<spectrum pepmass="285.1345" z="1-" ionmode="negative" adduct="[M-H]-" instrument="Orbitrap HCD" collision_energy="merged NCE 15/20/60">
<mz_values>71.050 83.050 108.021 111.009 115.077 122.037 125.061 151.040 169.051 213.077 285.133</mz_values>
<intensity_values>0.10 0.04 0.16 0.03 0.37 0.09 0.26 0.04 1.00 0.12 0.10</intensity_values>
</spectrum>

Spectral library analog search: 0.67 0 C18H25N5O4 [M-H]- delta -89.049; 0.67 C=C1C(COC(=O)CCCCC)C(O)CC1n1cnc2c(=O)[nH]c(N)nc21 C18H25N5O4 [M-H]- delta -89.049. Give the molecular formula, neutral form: C14H22O6. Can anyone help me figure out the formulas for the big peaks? 213.077 C10H13O5-, 169.051 C8H9O4-, 151.040 C8H7O3-, 125.061 C7H9O2-, 122.037 C7H6O2-, 115.077 C6H11O2-, 108.021 C6H4O2-, 71.050 C4H7O-. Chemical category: Lipids and lipid-like molecules > Fatty Acyls > Fatty alcohols. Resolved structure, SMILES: CCC(C)(C(=O)CC1C(=O)OC(C)(O)C1C)C(=O)OC. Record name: methyl 2-ethyl-4-[(3R,4R,5S)-5-hydroxy-4,5-dimethyl-2-oxooxolan-3-yl]-2-methyl-3-oxobutanoate. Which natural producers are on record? Curvularia spicifera.
